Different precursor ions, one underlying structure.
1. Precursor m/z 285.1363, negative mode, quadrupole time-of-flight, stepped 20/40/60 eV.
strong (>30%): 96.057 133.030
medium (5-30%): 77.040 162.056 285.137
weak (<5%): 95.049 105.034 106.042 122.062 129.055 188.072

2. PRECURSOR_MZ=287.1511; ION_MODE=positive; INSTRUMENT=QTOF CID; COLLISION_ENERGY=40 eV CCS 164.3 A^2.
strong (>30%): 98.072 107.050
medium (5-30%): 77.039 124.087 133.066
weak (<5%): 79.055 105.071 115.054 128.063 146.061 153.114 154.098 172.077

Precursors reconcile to 286.1436 from 285.1363 as [M-H]-, 286.1438 from 287.1511 as [M+H]+.
formula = C15H18N4O2
fragments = from the [M-H]- precursor, 162.056 C9H8NO2-, 133.030 C8H5O2-, 96.057 C4H6N3-, 77.040 C6H5-
smiles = Cc1nc(C)n(C2CN(C(=O)Cc3ccccc3O)C2)n1
